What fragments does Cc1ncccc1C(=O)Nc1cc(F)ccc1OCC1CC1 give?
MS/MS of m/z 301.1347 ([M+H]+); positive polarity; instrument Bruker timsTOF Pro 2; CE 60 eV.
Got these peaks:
mz         I(rel)     label
229.078    33         C13H10FN2O+
213.058    12         C13H8FNO+
201.083    23         C12H10FN2+
200.075    13         C12H9FN2+
200.051    36         C12H7FNO+
184.057    27
174.071    5          C11H9FN+
172.056    13         C11H7FN+
130.066    5
120.045    23
93.058     100        C6H7N+
92.050     100
